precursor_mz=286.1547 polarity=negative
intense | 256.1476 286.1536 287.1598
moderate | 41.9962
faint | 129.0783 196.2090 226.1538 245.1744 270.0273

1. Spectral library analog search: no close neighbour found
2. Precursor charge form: [M-H]-
3. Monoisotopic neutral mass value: 287.1634
4. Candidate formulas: C12H17N9 (+4.5 ppm), C16H21N3O2 (-4.9 ppm), C13H22FN3O3 (-8.9 ppm); 15 CHNOPSFCl formulas within 10 ppm
5. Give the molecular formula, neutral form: C16H21N3O2
6. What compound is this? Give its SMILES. c12nc(C(=O)N3CCC(CC)(CO)CC3)ccc1cc[nH]2
7. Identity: (4-ethyl-1-{1H-pyrrolo[2,3-b]pyridine-6-carbonyl}piperidin-4-yl)methanol
8. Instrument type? Bruker timsTOF Pro 2
9. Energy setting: 20 eV
10. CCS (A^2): 178.4
